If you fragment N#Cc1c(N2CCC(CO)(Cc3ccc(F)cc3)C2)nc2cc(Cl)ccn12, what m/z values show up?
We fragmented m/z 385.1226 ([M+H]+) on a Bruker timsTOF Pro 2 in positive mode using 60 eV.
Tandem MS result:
**> 30 %** 109.045, 205.028
**5–30 %** 83.030, 111.996, 177.009, 178.017, 243.044, 257.059
CCS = 184.9
